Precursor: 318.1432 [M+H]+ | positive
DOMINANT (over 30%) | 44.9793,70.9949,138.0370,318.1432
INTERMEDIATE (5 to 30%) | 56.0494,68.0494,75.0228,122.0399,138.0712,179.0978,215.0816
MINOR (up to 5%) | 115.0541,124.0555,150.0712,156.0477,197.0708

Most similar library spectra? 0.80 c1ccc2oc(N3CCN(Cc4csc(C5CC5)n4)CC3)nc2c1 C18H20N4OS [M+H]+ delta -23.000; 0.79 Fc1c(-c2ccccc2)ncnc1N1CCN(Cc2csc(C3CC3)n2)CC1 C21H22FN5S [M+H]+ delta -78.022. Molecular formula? C17H20FN3S. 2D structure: Fc1ccccc1N1CCN(Cc2csc(C3CC3)n2)CC1. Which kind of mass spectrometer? Orbitrap ID-X, MSn scans merged into one pseudo-MS2. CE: merged NCE 20/40/45/60.
